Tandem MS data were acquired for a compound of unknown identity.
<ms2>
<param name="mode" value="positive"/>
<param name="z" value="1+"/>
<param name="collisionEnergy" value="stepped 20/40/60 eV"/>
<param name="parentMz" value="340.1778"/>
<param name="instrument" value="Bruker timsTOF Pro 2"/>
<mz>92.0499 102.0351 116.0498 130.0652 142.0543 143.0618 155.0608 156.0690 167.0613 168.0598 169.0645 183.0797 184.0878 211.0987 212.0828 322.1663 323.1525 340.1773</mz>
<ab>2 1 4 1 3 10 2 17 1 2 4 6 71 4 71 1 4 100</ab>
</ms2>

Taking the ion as [M+H]+, the neutral mass is 340.1778 - 1.0073 = 339.1705 Da.
Elemental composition C18H21N5O2 (+2.9 ppm, RDBE 11), picked from 32 formulas within 10 ppm.
Main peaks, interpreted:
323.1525 C18H19N4O2+, loss of ammonia (H3N)
212.0828 C12H10N3O+, loss of C6H12N2O
211.0987 C12H11N4+, loss of C6H11NO2
184.0878 C11H10N3+, loss of C7H12N2O2
169.0645 C12H9O+, loss of C6H13N5O
156.0690 C10H8N2+, loss of C8H14N3O2
143.0618 C9H7N2+, loss of C9H15N3O2
116.0498 C8H6N+, loss of C10H16N4O2
Q: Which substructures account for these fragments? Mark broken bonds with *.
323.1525 *C(=O)CCC(NC(=O)c1cccc(Nc2ccc(C)nn2)c1)C(*)C
212.0828 *C(=O)c1cccc(Nc2ccc(C)nn2)c1
184.0878 *c1cccc(Nc2ccc(C)nn2)c1
Confirmed: Cc1ccc(Nc2cccc(C(=O)NC3CCC(=O)NC3C)c2)nn1 (C18H21N5O2).
